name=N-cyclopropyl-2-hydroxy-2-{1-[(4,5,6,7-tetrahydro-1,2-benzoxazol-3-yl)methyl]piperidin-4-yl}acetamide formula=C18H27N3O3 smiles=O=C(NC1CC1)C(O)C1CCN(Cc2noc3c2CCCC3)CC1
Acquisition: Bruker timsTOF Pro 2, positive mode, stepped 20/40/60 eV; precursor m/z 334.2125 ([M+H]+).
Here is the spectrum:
ProductMz	98.097	108.081	126.092	168.102	182.118	211.144	249.160	277.155	334.214
Abund	7	3	34	7	2	38	13	8	100
Collision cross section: 183.0
